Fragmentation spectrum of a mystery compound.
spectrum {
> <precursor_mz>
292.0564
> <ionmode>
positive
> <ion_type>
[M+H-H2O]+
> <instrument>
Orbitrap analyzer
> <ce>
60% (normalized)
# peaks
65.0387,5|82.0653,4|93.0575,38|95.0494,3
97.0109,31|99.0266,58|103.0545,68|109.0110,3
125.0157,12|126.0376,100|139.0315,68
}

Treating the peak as [M+H-H2O]+ leaves a neutral of 292.0564 + 17.0033 = 309.0597 Da.
Taking C15H16ClNO2S from the 33 candidates at 5 ppm (+2.1 ppm error, RDBE 8).
Consistent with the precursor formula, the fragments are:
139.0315 C8H8Cl+, loss of C7H7NOS
126.0376 C6H8NS+, loss of C9H7ClO
103.0545 C8H7+, loss of C7H8ClNOS
99.0266 C5H7S+, loss of C10H8ClNO
97.0109 C5H5S+, loss of C10H10ClNO
Candidate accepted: s1cccc1C(O)CNC(=O)CCc1cccc(Cl)c1, C15H16ClNO2S.
